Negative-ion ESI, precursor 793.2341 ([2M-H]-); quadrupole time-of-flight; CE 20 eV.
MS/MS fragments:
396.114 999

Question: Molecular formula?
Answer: C19H19N5O3S
Question: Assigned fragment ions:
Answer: 396.114 C19H18N5O3S-
Question: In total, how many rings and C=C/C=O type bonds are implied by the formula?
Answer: 13
